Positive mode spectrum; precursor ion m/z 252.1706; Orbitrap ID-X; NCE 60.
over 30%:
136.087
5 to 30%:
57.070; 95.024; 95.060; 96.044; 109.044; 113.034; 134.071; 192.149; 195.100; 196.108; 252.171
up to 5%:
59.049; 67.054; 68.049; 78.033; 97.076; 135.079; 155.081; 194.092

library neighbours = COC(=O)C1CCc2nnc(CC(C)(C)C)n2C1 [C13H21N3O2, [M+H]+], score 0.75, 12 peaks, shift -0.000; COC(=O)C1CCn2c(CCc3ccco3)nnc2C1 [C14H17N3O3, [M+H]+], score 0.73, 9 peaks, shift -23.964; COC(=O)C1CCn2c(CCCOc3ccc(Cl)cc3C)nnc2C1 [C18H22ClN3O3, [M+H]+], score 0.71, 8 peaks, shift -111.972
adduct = [M+H]+
candidate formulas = C13H21N3O2 (-0.2 ppm), C8H22ClN7 (+3.2 ppm), C10H22FN3O3 (-4.8 ppm)
formula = C13H21N3O2
fragments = 196.108 C9H14N3O2+, 195.100 C9H13N3O2+, 192.149 C11H18N3+, 136.087 C7H10N3+, 135.079 C7H9N3+, 134.071 C7H8N3+, 59.049 C3H7O+, 57.070 C4H9+
smiles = COC(=O)C1CCn2c(nnc2CC(C)(C)C)C1
